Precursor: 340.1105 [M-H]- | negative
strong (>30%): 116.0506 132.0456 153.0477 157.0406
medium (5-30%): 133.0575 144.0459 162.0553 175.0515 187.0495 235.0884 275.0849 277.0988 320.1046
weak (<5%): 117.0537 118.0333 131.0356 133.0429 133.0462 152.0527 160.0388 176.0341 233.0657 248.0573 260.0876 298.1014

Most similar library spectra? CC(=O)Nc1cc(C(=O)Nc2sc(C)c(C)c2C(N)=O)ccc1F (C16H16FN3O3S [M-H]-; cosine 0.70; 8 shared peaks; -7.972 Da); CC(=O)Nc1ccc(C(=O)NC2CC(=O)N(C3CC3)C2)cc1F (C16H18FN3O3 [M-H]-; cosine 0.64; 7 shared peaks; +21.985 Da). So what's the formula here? C18H16FN3O3. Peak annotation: 153.0477 C7H6FN2O-; 132.0456 C8H6NO-; 116.0506 C8H6N-. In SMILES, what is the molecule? CC(=O)Nc1cc(C(=O)N2c3ccccc3CC2C(N)=O)ccc1F. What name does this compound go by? (2S)-1-(3-acetamido-4-fluorobenzoyl)-2,3-dihydro-1H-indole-2-carboxamide. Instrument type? Bruker timsTOF Pro 2. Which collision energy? 40 eV. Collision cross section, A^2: 175.6.
